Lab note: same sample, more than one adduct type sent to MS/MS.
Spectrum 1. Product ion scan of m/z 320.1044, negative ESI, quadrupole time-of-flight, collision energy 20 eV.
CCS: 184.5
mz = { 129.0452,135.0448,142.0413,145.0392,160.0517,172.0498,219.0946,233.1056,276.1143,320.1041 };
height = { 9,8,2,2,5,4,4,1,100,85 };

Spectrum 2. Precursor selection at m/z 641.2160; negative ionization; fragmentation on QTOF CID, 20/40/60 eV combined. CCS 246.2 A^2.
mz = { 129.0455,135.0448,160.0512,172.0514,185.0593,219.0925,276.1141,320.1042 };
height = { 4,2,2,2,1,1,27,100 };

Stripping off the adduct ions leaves 321.1117 from 320.1044 as [M-H]-, 321.1116 from 641.2160 as [2M-H]-.
1. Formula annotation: C18H15N3O3
2. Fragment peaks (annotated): from the [2M-H]- precursor, 320.1042 C18H14N3O3-; 276.1141 C17H14N3O-; 129.0455 C8H5N2-
3. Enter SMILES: c12ccc(C(=O)NCCc3ccc(C(=O)O)cc3)cc1nccn2
